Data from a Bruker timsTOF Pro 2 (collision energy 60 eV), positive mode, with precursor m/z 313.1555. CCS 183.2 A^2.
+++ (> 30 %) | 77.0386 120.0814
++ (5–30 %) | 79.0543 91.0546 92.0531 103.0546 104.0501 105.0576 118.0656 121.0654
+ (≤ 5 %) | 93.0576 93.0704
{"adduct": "[M+H]+", "neutral_mass": "312.1474", "formula": "C18H20N2O3", "fragments": "120.0814 C8H10N+; 105.0576 C7H7N+; 77.0386 C6H5+", "smiles": "COC(=O)c1ccc(CNC(=O)CN(C)c2ccccc2)cc1", "name": "methyl 4-({2-[methyl(phenyl)amino]acetamido}methyl)benzoate"}
